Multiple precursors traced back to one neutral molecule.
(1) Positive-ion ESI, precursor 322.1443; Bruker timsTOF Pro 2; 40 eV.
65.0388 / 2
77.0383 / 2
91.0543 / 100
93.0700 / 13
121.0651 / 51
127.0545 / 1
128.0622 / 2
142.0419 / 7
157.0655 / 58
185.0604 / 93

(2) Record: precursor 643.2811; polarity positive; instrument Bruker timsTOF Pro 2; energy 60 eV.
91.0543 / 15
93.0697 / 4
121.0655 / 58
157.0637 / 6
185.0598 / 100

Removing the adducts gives 321.1370 from 322.1443 as [M+H]+, 321.1369 from 643.2811 as [2M+H]+.
What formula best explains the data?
C20H19NO3
Interpreted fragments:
from the [M+H]+ precursor, 185.0604 C12H9O2+; 157.0655 C11H9O+; 121.0651 C8H9O+; 93.0700 C7H9+; 91.0543 C7H7+
Give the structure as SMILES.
COc1ccc2cc(C(=O)NCc3ccccc3OC)ccc2c1
